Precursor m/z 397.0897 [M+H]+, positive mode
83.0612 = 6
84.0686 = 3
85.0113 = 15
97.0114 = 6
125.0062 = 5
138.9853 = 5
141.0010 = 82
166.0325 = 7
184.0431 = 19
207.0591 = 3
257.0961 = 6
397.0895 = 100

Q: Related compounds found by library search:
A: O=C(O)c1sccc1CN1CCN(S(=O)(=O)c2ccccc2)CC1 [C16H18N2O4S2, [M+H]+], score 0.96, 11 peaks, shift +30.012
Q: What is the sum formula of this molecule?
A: C17H20N2O5S2
Q: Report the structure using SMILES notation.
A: COc1ccc(S(=O)(=O)N2CCN(Cc3ccsc3C(=O)O)CC2)cc1
Q: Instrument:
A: Bruker timsTOF Pro 2
Q: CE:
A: stepped 20/40/60 eV
Q: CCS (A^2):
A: 192.1
